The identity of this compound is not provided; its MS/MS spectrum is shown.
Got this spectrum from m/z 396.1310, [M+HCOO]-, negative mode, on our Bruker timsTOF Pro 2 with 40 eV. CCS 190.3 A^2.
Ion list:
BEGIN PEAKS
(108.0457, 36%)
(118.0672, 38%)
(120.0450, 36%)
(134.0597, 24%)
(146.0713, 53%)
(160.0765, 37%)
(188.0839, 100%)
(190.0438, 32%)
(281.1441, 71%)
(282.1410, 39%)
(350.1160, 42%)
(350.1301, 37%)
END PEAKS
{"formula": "C18H17N5O3", "smiles": "CCn1nnc2cc(C(=O)N3CC(C(N)=O)Oc4ccccc43)ccc21"}
